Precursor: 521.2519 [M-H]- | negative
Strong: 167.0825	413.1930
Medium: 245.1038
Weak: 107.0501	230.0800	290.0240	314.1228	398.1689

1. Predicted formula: C27H34N6O5
2. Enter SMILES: c1c(OC)c(OC)cc2nc(N3CCN(C(=O)OCc4ccccc4)C(C(=O)NC(C)(C)C)C3)nc(N)c12
3. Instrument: Orbitrap ID-X
4. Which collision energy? NCE 30%
